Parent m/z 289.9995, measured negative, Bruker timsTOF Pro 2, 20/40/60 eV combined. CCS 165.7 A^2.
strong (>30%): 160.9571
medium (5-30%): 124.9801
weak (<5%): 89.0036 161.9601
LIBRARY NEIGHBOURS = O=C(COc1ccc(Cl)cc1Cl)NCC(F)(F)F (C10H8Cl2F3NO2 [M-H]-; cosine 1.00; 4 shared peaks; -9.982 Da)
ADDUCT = [M-H]-
FORMULA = C11H11Cl2NO4
FRAGMENTS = 160.9571 C6H3Cl2O-; 124.9801 C6H2ClO-
RDBE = 6
NAME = 2-[2-(2,4-dichlorophenoxy)acetamido]propanoic acid
SMILES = c1c(Cl)ccc(OCC(=O)NC(C)C(=O)O)c1Cl
